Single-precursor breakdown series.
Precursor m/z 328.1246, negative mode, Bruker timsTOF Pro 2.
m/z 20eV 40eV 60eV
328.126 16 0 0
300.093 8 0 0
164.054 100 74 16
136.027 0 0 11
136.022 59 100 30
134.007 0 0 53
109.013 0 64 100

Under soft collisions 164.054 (C9H10NS-) leads; under hard collisions 109.013 (C6H5S-) leads.
1. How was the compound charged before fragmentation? [M-H]-
2. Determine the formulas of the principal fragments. 164.054 C9H10NS-; 136.027 C4H2N5O-; 136.022 C7H6NS-; 134.007 C7H4NS-; 109.013 C6H5S-
3. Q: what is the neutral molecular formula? C16H19N5OS
4. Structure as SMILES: O=C(NCc1nnc2n1CCC2)NC1CCSc2ccccc21
